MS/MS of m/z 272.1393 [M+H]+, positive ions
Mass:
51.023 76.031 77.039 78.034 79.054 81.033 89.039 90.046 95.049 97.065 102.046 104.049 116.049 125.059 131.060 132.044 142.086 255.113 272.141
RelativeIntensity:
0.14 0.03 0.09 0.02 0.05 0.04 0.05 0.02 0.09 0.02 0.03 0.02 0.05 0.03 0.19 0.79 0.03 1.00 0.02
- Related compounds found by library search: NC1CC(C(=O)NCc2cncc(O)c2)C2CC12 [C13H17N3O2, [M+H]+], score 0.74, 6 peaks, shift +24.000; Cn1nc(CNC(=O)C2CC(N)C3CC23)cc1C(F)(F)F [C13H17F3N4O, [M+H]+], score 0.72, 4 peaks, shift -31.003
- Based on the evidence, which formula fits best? C15H17N3O2
- Molecular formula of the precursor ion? C15H18N3O2+
- MS2 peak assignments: 255.113 C15H15N2O2+; 132.044 C8H6NO+; 131.060 C8H7N2+
- Losses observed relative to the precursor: H3N (ammonia) to 255.113
- Proposed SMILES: NCc1ccc(-c2noc(C3CC4CCC3O4)n2)cc1
- Instrument: Orbitrap ID-X, MSn scans merged into one pseudo-MS2
- Which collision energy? stepped or merged NCE 15/20/40/60
